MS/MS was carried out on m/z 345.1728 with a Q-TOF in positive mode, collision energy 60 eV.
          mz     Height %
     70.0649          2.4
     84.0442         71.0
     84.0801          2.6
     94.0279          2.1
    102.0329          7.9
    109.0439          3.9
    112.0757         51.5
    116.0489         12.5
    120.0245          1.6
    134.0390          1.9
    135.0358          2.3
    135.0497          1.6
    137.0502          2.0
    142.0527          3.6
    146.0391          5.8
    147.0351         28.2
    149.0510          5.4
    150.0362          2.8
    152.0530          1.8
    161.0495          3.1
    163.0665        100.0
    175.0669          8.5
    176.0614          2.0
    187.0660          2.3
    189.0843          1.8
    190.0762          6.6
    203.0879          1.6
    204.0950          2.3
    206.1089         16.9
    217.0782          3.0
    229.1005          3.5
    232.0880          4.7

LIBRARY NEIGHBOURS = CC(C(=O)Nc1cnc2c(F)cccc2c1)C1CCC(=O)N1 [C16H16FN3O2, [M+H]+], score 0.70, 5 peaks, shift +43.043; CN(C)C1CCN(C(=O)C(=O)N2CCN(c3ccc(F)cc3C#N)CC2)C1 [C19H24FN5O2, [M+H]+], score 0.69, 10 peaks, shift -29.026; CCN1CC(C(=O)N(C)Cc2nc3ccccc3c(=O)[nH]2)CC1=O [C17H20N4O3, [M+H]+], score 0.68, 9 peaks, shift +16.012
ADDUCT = [M+H]+
FORMULA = C18H21FN4O2
SMILES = CCN1CC(C(=O)N2CCN(c3ccc(C#N)cc3F)CC2)CC1=O
